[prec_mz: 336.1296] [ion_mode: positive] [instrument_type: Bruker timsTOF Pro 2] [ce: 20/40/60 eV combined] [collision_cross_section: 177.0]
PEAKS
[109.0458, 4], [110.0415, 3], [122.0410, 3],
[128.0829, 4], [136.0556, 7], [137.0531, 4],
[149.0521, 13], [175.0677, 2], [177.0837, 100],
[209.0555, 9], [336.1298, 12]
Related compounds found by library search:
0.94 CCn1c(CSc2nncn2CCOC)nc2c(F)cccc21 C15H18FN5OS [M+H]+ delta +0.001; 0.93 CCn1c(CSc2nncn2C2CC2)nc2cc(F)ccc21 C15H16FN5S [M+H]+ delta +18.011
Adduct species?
[M+H]+
Q: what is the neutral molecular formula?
C15H18FN5OS
Annotated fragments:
209.0555 C10H10FN2S+, 177.0837 C10H10FN2+, 149.0521 C8H6FN2+, 128.0829 C5H10N3O+, 109.0458 C7H6F+
Predicted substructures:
methoxy; thioether; benzene ring; imidazole; aryl fluoride
Q: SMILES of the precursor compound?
CCn1c(CSc2nncn2CCOC)nc2cc(F)ccc21
